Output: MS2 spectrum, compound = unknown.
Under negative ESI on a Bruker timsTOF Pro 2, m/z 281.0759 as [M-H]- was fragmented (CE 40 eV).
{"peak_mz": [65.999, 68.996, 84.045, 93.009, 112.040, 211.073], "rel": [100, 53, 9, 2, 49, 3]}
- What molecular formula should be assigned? C10H13F3N2O4
- Putative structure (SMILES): CCC(NC(=O)c1cc(OC)no1)C(O)C(F)(F)F
